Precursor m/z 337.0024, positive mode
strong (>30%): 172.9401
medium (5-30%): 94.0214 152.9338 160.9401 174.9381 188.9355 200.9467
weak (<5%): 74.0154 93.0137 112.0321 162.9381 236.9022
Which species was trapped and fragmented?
[M+H]+
Neutral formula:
C11H14BrFN2O2S
For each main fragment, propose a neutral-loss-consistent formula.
172.9401 C6H3BrF+, 152.9338 C6H2Br+, 94.0214 C6H3F+
2D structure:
NC1CCCN(S(=O)(=O)c2ccc(F)cc2Br)C1
MS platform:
Bruker timsTOF Pro 2
CE:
60 eV
Collision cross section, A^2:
162.9
